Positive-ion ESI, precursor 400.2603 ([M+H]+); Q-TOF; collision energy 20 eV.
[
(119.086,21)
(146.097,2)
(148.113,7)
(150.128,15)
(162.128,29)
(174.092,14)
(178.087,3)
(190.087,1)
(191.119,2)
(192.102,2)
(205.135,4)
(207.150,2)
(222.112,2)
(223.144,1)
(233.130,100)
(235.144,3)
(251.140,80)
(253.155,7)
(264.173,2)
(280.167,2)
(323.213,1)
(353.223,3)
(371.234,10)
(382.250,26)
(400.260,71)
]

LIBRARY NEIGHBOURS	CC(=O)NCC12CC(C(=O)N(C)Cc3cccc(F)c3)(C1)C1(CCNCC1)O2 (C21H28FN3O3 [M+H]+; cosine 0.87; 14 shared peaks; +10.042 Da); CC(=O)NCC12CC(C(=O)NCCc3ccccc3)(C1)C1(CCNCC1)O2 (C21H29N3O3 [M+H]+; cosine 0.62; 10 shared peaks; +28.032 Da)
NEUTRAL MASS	399.2522
FORMULA	C23H33N3O3
SMILES	CCc1ccc(CN(C)C(=O)C23CC(CNC(C)=O)(C2)OC32CCNCC2)cc1
